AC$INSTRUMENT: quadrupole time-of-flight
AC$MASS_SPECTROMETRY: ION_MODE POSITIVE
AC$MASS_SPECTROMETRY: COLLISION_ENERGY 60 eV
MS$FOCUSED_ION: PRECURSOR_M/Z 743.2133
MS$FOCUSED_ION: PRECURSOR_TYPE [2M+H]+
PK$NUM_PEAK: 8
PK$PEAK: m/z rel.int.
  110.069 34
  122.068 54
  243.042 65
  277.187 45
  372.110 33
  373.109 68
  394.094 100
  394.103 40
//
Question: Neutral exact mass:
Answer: 371.1028
Question: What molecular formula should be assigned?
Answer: C15H16F3N5OS
Question: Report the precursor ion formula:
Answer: C30H33F6N10O2S2+
Question: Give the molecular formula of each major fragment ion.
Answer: 372.110 C15H17F3N5OS+
